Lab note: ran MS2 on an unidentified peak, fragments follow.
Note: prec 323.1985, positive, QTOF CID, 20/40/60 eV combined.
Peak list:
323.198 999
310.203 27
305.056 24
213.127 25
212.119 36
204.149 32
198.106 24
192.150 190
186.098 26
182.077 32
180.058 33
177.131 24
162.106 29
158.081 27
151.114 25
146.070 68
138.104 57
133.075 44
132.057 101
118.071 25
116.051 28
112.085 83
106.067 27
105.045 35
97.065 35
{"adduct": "[M+H]+", "neutral_mass": "322.1906", "precursor_ion": "C18H23N6+", "fragments": "212.119 C13H14N3+, 192.150 C11H18N3+, 146.070 C8H8N3+, 138.104 C7H12N3+, 133.075 C8H9N2+, 132.057 C7H6N3+, 105.045 C6H5N2+, 97.065 C4H7N3+", "formula": "C18H22N6", "rdbe": "11", "groups": "aniline nitrogen, nitrile, pyridine, pyrrolidine", "smiles": "CC(C)c1n[nH]c(C2CN(c3cnccc3C#N)CC2C2CC2)n1", "name": "3-[(3R,4R)-3-cyclopropyl-4-[3-(propan-2-yl)-1H-1,2,4-triazol-5-yl]pyrrolidin-1-yl]pyridine-4-carbonitrile"}
